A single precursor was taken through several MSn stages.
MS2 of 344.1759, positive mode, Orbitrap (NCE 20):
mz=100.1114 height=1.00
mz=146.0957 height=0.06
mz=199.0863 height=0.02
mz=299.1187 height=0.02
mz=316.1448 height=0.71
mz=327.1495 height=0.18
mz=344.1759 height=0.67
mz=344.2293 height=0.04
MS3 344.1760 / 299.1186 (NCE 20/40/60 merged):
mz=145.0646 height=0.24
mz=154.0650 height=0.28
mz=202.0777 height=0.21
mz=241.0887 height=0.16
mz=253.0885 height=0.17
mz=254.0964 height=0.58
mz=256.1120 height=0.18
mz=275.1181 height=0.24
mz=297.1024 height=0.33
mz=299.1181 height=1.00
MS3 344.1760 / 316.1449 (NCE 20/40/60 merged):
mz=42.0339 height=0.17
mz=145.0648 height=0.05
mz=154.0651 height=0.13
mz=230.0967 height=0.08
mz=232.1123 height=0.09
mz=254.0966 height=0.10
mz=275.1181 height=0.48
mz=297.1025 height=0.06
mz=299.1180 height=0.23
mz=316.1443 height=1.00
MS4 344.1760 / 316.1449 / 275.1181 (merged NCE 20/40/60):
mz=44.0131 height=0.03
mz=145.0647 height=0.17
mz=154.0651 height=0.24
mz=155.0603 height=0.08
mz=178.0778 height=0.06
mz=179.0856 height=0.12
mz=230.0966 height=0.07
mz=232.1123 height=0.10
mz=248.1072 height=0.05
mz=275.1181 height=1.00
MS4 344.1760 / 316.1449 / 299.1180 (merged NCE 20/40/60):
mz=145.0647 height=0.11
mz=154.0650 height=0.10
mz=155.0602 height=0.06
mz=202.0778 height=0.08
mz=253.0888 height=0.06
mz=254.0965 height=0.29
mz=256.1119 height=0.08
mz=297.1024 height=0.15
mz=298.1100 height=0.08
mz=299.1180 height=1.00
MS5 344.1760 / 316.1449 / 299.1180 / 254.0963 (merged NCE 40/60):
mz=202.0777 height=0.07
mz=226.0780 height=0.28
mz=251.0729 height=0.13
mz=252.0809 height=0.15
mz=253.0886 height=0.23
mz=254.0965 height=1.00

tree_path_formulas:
C22H22N3O+, minus C2H7N gives C20H15N2O+
C22H22N3O+, minus C2H4 gives C20H18N3O+, minus C2H3N gives C18H15N2O+
C22H22N3O+, minus C2H4 gives C20H18N3O+, minus H3N gives C20H15N2O+, minus CH3NO gives C19H12N+
ADDUCT	[M+H]+
FORMULA	C22H21N3O
CLASS	Organoheterocyclic compounds > Pyridines and derivatives > Phenylpyridines
SMILES	NC(=O)c1cnc(-c2ccc(C3(N)CCC3)cc2)c(-c2ccccc2)c1
NAME	AZD-26
